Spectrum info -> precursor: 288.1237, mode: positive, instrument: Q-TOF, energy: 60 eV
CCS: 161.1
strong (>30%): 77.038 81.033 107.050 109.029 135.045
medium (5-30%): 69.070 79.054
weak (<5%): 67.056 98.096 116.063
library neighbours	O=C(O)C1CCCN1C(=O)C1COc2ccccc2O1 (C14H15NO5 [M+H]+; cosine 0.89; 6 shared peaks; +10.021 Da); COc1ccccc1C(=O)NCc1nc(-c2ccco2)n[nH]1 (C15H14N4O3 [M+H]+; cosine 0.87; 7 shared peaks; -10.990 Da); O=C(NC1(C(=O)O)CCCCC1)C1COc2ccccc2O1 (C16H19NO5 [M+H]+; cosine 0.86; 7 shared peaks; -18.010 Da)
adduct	[M+H-NH3]+
formula	C16H20N2O4
smiles	c12ccccc1OCC(C(=O)N(CC(N)=O)C1CCCC1)O2
